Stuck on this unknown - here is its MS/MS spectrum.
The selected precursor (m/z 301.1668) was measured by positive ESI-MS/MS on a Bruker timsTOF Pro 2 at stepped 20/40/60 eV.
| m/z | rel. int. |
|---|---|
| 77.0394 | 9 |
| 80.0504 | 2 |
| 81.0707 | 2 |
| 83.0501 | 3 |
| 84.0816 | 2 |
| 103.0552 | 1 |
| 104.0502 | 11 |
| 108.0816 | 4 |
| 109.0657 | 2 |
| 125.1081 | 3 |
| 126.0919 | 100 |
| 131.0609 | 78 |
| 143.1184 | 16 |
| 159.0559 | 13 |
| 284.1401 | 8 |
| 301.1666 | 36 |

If [M+H]+ is correct, the neutral compound is 301.1668 - 1.0073 = 300.1595 Da.
Formula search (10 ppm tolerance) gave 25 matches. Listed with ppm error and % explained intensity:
C13H21FN4O3 -0.8 ppm, 64%
C16H20N4O2 +3.0 ppm, 100%
C9H17FN10O +8.1 ppm, 95%
Best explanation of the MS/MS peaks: C16H20N4O2 (+3.0 ppm, RDBE 9).
Fragment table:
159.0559 C9H7N2O+, loss of C7H14N2O
143.1184 C7H15N2O+, loss of C9H6N2O
131.0609 C8H7N2+, loss of C8H14N2O2
126.0919 C7H12NO+, loss of C9H9N3O
104.0502 C7H6N+, loss of C9H15N3O2
Fragment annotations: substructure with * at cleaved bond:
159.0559 *C(=O)Cc1n[nH]c2ccccc12
143.1184 *N1CCCC(CC(N)=O)C1
131.0609 *Cc1n[nH]c2ccccc12
Annotation: NC(=O)CC1CCCN(C(=O)Cc2n[nH]c3ccccc23)C1, C16H20N4O2
